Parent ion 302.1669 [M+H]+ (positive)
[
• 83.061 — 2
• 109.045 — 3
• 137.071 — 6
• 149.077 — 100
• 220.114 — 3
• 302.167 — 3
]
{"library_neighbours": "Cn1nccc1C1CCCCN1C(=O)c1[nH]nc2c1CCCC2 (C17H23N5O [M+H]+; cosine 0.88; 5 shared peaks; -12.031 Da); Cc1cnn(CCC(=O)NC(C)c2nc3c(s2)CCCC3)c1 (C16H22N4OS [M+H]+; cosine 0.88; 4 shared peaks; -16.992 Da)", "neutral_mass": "301.1590", "candidate_formulas": "C17H20FN3O (+1.9 ppm), C7H18F3N9O (+3.3 ppm), C9H24FN5O3S (+4.1 ppm), C12H26F2NO3P (-7.3 ppm), C12H23N5O2S (+7.9 ppm); 21 CHNOPSFCl formulas within 10 ppm", "formula": "C17H20FN3O", "smiles": "Cc1cnn(CCC(=O)NC(c2ccc(F)cc2)C2CC2)c1", "instrument": "Bruker timsTOF Pro 2", "collision_energy": "20 eV", "ccs": "176.8"}
